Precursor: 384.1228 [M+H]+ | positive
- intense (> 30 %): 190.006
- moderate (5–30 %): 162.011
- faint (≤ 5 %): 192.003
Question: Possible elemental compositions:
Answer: C19H18ClN5O2 (+1.6 ppm), C13H26Cl2F3N3S (-5.6 ppm), C20H13N7O2 (+6.4 ppm); 132 CHNOPSFCl formulas within 10 ppm
Question: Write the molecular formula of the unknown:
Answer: C19H18ClN5O2
Question: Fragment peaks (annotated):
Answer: 190.006 C10H5ClNO+; 162.011 C9H5ClN+
Question: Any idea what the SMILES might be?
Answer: COc1cc(N2CCN(C(=O)c3ccc(Cl)c4cccnc34)CC2)ncn1
Question: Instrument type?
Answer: Bruker timsTOF Pro 2
Question: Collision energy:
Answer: 40 eV
Question: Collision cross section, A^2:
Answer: 181.7
